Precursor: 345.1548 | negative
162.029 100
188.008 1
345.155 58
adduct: [M-H]-
candidate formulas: C15H21F3N4O2 (+1.2 ppm), C14H28F2O5S (-1.4 ppm), C10H24F2N6O3S (+6.4 ppm); 58 CHNOPSFCl formulas within 10 ppm
formula: C15H21F3N4O2
fragments: 162.029 C5H3F3N3-
smiles: CC(O)CN(C(=O)Nc1ccc(C(F)(F)F)nn1)C1CCCCC1
instrument: Bruker timsTOF Pro 2
collision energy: 20 eV
ccs: 182.4
